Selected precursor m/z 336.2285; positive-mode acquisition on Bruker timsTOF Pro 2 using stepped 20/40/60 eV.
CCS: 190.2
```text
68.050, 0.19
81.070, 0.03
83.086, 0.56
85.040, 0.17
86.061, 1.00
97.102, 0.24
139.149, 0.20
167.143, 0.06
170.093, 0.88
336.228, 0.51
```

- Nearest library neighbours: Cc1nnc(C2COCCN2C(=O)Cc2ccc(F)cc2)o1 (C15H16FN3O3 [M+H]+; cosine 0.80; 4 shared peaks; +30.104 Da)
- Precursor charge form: [M+H]+
- Write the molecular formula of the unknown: C18H29N3O3
- Resolved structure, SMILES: CCCCC1CCC(C(=O)N2CC(O)CC2c2nnc(C)o2)CC1
